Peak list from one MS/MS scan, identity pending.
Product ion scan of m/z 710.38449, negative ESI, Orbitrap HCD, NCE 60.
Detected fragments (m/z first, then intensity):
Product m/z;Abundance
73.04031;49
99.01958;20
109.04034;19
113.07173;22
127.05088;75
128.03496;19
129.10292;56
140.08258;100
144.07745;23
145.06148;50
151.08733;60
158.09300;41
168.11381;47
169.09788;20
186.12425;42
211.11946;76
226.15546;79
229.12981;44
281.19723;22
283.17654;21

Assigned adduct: [M-H]-. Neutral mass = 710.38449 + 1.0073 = 711.3918 Da.
Q: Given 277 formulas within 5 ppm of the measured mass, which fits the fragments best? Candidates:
C33H56F3N3O10 0.0 ppm, 100%
C37H51F2N7O5 -0.3 ppm, 100%
C31H53N9O10 +0.3 ppm, 100%
C42H54ClN5O3 +0.3 ppm, 100%
Rather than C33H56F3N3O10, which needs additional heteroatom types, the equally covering C31H53N9O10 is selected (+0.3 ppm, RDBE 10).
Candidate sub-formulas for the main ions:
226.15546 C11H20N3O2-, loss of C20H32N6O8
211.11946 C9H15N4O2-, loss of C22H37N5O8
151.08733 C8H11N2O-, loss of C23H41N7O9
140.08258 C6H10N3O-, loss of C25H42N6O9
127.05088 C5H7N2O2-, loss of C26H45N7O8
Record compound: Gplgiagq [C31H53N9O10] CCC(C)C(NC(=O)CNC(=O)C(CC(C)C)NC(=O)C1CCCN1C(=O)CN)C(=O)NC(C)C(=O)NCC(=O)NC(CCC(N)=O)C(=O)O
